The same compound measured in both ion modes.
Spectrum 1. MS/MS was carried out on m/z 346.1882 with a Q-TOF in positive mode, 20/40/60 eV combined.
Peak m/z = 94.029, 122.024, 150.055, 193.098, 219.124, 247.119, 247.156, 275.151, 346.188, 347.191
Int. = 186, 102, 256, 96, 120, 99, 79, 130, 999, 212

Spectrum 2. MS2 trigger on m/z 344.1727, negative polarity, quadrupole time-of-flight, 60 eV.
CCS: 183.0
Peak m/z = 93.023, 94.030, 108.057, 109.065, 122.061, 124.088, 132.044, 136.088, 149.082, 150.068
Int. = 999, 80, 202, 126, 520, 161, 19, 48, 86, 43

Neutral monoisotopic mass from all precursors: 345.1809 from 346.1882 as [M+H]+; 345.1800 from 344.1727 as [M-H]-.
Q: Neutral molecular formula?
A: C17H23N5O3
Q: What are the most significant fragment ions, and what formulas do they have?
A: from the [M+H]+ precursor, 193.098 C10H13N2O2+, 150.055 C8H8NO2+, 122.024 C6H4NO2+, 94.029 C5H4NO+
Q: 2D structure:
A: CCOc1cc(C(=O)N2CCOC(c3nc(C(C)C)n[nH]3)C2)ccn1
Q: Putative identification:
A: 4-(2-ethoxypyridine-4-carbonyl)-2-[3-(propan-2-yl)-1H-1,2,4-triazol-5-yl]morpholine
